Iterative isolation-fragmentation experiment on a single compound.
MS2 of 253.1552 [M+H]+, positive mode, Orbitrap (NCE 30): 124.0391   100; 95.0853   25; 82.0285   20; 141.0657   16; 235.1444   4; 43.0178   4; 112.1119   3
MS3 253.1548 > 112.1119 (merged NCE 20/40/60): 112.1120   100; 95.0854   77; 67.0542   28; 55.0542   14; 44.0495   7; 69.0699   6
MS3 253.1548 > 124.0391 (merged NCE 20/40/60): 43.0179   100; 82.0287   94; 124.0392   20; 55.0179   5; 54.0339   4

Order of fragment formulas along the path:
C13H21N2O3+ -(C6H7NO3)-> C7H14N+
C13H21N2O3+ -(C7H15NO)-> C6H6NO2+
Formula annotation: C13H20N2O3. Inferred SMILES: Cc1noc(C)c1C(=O)NCC1(CO)CCCC1.
